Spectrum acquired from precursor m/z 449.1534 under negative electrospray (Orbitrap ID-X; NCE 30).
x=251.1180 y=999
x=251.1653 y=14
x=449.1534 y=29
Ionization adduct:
[M-H]-
neutral_monoisotopic_mass:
450.1613
What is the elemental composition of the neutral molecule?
C25H26N2O4S
Assign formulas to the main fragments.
251.1180 C16H15N2O-
Suggested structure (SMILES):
COc1ccc(CCS(=O)(=O)Nc2ccc3c(c2)N(C(=O)c2ccccc2)CCC3)cc1
